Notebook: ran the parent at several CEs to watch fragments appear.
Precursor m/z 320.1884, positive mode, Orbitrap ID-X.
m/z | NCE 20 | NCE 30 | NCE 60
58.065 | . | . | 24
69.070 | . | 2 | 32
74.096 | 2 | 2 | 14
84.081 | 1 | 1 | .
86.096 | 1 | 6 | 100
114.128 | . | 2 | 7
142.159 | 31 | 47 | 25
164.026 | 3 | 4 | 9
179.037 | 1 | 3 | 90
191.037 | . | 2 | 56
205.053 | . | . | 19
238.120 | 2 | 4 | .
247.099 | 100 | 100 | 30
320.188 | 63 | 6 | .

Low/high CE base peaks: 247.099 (C14H16ClN2+) / 86.096 (C5H12N+).
Note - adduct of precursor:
[M+H]+
Q: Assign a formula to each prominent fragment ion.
247.099 C14H16ClN2+; 205.053 C11H10ClN2+; 191.037 C10H8ClN2+; 179.037 C9H8ClN2+; 142.159 C9H20N+; 86.096 C5H12N+; 74.096 C4H12N+; 69.070 C5H9+
Deduce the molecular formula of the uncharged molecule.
C18H26ClN3
Tentative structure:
c1(NC(C)CCCN(CC)CC)ccnc2cc(Cl)ccc12
What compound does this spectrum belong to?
Chloroquine
